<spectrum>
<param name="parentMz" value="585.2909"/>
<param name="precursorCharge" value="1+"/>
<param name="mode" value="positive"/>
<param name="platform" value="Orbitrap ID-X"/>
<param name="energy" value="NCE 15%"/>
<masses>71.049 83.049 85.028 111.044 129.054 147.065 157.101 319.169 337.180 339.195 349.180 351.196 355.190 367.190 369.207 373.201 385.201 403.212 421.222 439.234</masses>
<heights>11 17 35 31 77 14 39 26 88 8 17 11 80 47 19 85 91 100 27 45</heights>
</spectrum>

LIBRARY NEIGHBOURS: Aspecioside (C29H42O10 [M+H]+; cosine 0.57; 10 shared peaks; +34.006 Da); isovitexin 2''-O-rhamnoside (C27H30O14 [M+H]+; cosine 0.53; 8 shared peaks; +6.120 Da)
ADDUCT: [M+H]+
NEUTRAL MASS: 584.2833
FORMULA: C29H44O12
RDBE: 8
NP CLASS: Terpenoids; Steroids
GROUPS: lactone; alcohol; glycoside; steroid-type tetracycle
SMILES: O1C(C)C(O)C(O)C(O)C1OC1CC(O)C2(CO)C3C(O)CC4(C)C(C5=CC(=O)OC5)CCC4(O)C3CCC2(O)C1
NAME: ouabain
MAIN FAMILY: Apocynaceae
